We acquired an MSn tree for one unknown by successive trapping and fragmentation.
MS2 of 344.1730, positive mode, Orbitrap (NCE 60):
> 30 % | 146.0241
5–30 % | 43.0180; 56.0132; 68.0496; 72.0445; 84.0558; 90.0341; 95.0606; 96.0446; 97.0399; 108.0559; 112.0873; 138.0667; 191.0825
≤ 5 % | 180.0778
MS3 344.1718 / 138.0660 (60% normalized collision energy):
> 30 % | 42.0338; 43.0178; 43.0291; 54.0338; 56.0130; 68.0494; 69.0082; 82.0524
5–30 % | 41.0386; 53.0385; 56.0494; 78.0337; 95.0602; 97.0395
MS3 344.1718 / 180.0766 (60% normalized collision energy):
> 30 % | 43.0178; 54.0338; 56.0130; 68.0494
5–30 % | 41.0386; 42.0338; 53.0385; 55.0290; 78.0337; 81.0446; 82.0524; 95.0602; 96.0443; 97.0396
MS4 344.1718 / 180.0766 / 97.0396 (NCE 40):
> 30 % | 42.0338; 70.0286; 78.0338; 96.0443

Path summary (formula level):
C17H22N5O3+, minus C11H14N2O2 gives C6H8N3O+
C17H22N5O3+, minus C9H12N2O gives C8H10N3O2+, minus C4H5NO gives C4H5N2O+
ADDUCT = [M+H]+
FORMULA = C17H21N5O3
SMILES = Cc1nc(C2CCN(C(=O)Nc3ccc(C(=O)N(C)C)cc3)C2)no1
